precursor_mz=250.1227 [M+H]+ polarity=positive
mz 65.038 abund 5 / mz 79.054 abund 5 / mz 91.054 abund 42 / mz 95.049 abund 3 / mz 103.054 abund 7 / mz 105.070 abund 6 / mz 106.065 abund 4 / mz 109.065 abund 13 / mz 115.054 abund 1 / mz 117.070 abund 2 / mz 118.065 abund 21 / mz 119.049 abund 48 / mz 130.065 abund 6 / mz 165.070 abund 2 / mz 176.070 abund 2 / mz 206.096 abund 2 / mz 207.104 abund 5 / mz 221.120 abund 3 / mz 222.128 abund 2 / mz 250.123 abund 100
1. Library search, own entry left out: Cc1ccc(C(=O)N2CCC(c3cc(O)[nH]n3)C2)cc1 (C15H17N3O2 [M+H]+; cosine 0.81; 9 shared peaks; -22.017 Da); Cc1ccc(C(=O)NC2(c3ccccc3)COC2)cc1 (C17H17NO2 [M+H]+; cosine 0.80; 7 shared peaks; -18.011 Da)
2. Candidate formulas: C17H15NO (+0.2 ppm), C9H16F5NO (+0.9 ppm), C7H13F2N7O (+1.8 ppm); 6 CHNOPSFCl formulas within 5 ppm
3. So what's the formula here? C17H15NO
4. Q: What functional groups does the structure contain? benzene ring
5. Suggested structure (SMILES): Cc1ccc(-c2cc(-c3ccc(C)cc3)on2)cc1
6. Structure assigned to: 3,5-bis(4-methylphenyl)isoxazole
7. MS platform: Orbitrap ID-X
8. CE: NCE 20/45/60 merged
